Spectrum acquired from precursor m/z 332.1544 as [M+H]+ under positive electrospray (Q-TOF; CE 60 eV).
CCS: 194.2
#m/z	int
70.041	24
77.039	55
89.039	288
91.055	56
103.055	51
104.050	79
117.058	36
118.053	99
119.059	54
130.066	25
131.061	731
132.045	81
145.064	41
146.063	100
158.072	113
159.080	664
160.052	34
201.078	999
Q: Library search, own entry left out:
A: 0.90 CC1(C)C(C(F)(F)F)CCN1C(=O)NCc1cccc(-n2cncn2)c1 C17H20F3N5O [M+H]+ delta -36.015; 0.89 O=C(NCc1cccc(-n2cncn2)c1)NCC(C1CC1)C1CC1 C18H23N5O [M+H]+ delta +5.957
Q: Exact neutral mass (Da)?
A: 331.1467
Q: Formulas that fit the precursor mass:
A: C16H21N5OS (+1.3 ppm), C15H23ClFN3O2 (+2.5 ppm), C15H26ClN3OS (-4.2 ppm), C12H27ClFN3O2S (-7.6 ppm); 43 CHNOPSFCl formulas within 10 ppm
Q: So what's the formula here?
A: C16H21N5OS
Q: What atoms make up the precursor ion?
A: C16H22N5OS+
Q: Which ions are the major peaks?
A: 201.078 C10H9N4O+; 158.072 C9H8N3+; 146.063 C6H12NOS+; 131.061 C8H7N2+; 89.039 C7H5+
Q: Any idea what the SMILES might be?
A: CCC1CN(C(=O)NCc2ccc(-n3cncn3)cc2)CCS1
Q: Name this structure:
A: 2-ethyl-N-{[4-(1H-1,2,4-triazol-1-yl)phenyl]methyl}thiomorpholine-4-carboxamide
